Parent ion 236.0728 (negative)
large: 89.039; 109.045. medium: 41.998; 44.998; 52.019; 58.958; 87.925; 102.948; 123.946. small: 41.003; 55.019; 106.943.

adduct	[M-H]-
neutral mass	237.0801
candidate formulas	C12H12FNO3 (-0.2 ppm), C8H11N7S (+1.7 ppm), C6H13FN5O2P (+4.2 ppm); 7 CHNOPSFCl formulas within 5 ppm
formula	C12H12FNO3
precursor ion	C12H11FNO3-
diagnostic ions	41.998 = cyanate
smiles	Cc1cc(F)cc(C(=O)NC2(C(=O)O)CC2)c1
instrument	Orbitrap ID-X
collision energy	60% (normalized)
